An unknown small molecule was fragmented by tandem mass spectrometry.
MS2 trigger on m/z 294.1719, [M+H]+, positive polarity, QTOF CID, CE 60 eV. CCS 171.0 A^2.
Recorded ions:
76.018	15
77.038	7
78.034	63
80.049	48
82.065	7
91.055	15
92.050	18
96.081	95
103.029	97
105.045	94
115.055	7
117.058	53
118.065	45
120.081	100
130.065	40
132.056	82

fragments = 132.056 C7H6N3+, 120.081 C8H10N+, 105.045 C6H5N2+, 103.029 C6H3N2+, 96.081 C6H10N+
formula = C17H19N5
smiles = CN1CCC(CNc2ncccc2C#N)C1c1cccnc1
